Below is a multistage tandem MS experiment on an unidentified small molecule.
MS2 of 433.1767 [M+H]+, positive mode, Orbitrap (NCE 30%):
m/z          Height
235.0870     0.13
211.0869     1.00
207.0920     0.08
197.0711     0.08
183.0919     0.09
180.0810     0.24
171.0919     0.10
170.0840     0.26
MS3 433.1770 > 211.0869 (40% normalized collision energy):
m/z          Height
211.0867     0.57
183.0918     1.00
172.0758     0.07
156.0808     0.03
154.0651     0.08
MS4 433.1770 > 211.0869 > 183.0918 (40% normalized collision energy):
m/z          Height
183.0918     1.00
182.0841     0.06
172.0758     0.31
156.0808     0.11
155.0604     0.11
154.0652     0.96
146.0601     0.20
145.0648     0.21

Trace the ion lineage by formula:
C26H21N6O+ -(C13H10N4)-> C13H11N2O+ -(CO)-> C12H11N2+
What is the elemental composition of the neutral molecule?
C26H20N6O
Title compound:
IWP-O1
Proposed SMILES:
O=C(Cn1nnc(-c2ccncc2)c1-c1ccccc1)Nc1ccc(-c2ccccc2)cn1
